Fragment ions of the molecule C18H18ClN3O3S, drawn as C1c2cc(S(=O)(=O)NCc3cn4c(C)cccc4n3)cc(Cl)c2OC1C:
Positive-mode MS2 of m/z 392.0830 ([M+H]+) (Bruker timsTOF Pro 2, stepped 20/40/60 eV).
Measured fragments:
mass_to_charge = { 92.0497, 117.0451, 119.0609, 145.0767, 392.0836 };
int = { 39, 62, 121, 999, 378 };
ion = ["", "C7H5N2+", "C7H7N2+", "C9H9N2+", "C18H19ClN3O3S+"]
Collision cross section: 197.3
